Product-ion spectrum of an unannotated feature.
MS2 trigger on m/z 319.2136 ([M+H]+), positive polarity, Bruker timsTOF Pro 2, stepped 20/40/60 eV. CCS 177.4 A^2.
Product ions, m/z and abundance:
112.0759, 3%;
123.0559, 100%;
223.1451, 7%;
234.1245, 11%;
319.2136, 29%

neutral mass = 318.2056
formula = C17H26N4O2
rdbe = 7
groups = amide, piperidine, pyrazole
smiles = Cc1c(C(=O)N2CCC(C(=O)N3CCCCC3)CC2)cnn1C
name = 1-(1,5-dimethyl-1H-pyrazole-4-carbonyl)-4-(piperidine-1-carbonyl)piperidine
